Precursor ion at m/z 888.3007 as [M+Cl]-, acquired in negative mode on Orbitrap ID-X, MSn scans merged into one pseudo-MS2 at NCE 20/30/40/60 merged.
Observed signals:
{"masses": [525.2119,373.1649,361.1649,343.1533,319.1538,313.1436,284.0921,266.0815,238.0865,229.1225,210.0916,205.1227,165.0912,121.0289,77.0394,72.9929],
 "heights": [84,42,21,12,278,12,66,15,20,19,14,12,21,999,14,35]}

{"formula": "C47H51NO14", "smiles": "CC(=O)OC1C(=O)C2(C)C(O)CC3OCC3(OC(C)=O)C2C(OC(=O)c2ccccc2)C2(O)CC(OC(=O)C(O)C(NC(=O)c3ccccc3)c3ccccc3)C(C)=C1C2(C)C", "reported_from": "Taxus cuspidata, Taxus baccata and 8 more"}
